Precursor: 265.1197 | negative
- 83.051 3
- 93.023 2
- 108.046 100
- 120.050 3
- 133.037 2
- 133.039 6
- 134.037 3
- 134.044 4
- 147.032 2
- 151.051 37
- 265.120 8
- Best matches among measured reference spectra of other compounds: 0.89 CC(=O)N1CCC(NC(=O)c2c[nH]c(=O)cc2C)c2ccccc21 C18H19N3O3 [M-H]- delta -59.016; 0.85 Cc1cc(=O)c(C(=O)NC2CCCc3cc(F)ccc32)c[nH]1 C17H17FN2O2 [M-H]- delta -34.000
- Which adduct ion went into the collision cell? [M-H]-
- Uncharged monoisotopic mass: 266.1267
- Formula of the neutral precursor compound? C13H18N2O4
- Connectivity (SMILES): Cc1cnc(C(=O)NC2(CCO)CCOC2)c(O)c1
- Identity: 3-hydroxy-N-[3-(2-hydroxyethyl)oxolan-3-yl]-5-methylpyridine-2-carboxamide
- MS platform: Bruker timsTOF Pro 2
- Collision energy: 40 eV
- CCS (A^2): 162.6
